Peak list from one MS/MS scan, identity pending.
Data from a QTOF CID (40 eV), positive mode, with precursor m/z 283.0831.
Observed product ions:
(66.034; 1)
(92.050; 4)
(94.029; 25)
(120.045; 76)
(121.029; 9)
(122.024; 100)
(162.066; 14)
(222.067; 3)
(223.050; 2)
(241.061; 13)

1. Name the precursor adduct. [M+H]+
2. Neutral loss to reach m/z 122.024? C8H7N3O
3. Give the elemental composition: C14H10N4O3
4. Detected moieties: amide; phenol; benzene ring; pyridine
5. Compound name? 2-hydroxy-N-[4-(1,3,4-oxadiazol-2-yl)phenyl]pyridine-3-carboxamide
6. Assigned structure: O=C(Nc1ccc(-c2nnco2)cc1)c1cccnc1O
